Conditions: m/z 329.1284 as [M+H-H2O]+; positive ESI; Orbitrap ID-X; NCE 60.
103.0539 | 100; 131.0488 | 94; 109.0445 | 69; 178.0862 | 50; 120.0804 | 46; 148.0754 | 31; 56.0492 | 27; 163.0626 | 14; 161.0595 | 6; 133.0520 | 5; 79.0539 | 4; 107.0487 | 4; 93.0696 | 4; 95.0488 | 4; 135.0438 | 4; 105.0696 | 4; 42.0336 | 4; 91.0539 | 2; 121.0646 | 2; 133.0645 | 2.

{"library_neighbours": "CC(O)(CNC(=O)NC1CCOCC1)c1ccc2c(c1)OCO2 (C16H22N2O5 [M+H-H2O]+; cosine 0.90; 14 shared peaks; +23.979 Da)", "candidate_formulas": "C13H19F5N2O3 (+0.3 ppm), C12H20FN6O3P (-0.5 ppm), C18H19FN2O4 (-3.5 ppm); 40 CHNOPSFCl formulas within 5 ppm", "formula": "C18H19FN2O4", "smiles": "CC(O)(CNC(=O)NCc1ccc(F)cc1)c1ccc2c(c1)OCO2"}
